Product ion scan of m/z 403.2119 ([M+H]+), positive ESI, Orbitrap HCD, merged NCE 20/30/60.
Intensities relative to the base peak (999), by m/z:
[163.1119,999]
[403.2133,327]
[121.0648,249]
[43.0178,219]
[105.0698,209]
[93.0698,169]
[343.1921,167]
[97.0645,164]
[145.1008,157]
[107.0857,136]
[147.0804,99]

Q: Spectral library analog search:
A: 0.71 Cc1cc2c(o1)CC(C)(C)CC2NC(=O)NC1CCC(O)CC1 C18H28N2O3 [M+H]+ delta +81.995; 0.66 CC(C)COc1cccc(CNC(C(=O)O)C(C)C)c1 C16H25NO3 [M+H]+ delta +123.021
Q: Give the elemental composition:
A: C23H30O6
